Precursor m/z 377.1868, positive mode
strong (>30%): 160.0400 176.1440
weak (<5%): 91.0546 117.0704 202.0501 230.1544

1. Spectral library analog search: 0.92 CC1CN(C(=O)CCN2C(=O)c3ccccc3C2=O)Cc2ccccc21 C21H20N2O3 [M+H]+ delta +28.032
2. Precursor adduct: [M+H]+
3. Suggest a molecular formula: C23H24N2O3
4. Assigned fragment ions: 202.0501 C11H8NO3+; 176.1440 C12H18N+; 160.0400 C9H6NO2+
5. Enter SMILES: O=C(CCN1C(=O)c2ccccc2C1=O)N1CCC(Cc2ccccc2)CC1
6. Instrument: Bruker timsTOF Pro 2
7. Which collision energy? 40 eV
8. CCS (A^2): 197.6
